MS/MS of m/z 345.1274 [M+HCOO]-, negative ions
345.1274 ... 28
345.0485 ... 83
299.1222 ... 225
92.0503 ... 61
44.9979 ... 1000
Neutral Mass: 300.1296
Formula: C17H20N2OS
Fragments: 299.1222 C17H19N2OS-, 92.0503 C6H6N-
Neutral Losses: CH2O2 (formic acid from the adduct) to 299.1222
Smiles: O=C(NCC1(c2cccs2)CCCC1)Nc1ccccc1
Instrument: Orbitrap ID-X
Collision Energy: NCE 15%
